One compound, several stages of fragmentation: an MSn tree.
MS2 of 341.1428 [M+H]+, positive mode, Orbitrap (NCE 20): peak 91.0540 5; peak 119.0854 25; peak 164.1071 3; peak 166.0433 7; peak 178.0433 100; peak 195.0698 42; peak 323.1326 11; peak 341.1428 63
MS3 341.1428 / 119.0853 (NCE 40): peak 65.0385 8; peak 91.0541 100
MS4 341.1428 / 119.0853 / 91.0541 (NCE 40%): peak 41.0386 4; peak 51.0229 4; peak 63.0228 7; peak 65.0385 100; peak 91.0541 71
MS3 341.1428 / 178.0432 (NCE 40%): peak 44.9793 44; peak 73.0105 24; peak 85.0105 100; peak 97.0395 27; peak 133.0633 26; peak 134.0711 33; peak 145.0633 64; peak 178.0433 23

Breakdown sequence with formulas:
C18H21N4OS+, minus C9H10N4OS gives C9H11+, minus C2H4 gives C7H7+
C18H21N4OS+, minus C10H13NO gives C8H8N3S+
Q: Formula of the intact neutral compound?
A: C18H20N4OS
Q: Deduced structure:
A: CCC(C(=O)NCCc1csc(-n2cccn2)n1)c1ccccc1
